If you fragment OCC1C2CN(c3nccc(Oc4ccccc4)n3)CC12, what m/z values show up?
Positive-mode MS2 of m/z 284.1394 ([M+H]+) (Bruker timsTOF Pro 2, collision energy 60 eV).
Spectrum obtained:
+++ (>30%)	171.0559 [C10H7N2O+], 77.0394 [C6H5+]
++ (5-30%)	212.0824 [C12H10N3O+], 148.0513, 144.0468, 143.0607 [C9H7N2+], 136.0511 [C6H6N3O+], 131.0609 [C8H7N2+], 119.0612, 116.0497, 112.0514, 103.0422, 95.0242 [C4H3N2O+], 94.0408 [C4H4N3+], 79.0550 [C6H7+], 70.0296
CCS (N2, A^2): 169.5
